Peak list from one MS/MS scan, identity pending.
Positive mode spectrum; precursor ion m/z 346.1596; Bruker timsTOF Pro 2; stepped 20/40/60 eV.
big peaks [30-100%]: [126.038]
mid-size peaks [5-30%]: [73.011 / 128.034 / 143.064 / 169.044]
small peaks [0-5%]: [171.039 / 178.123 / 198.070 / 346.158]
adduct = [M+H]+
formula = C18H23N3O2S
smiles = Cc1cnc(C(C)NC(=O)NCC2CCOC2c2ccccc2)s1
